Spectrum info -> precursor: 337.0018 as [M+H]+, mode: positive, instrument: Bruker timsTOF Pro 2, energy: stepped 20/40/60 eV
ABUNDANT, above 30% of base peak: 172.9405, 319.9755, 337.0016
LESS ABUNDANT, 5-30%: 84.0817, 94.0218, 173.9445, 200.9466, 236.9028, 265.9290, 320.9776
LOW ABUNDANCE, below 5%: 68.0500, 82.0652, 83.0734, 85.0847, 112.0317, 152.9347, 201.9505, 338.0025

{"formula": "C11H14BrFN2O2S", "smiles": "NCC1CCCN1S(=O)(=O)c1cc(F)ccc1Br"}
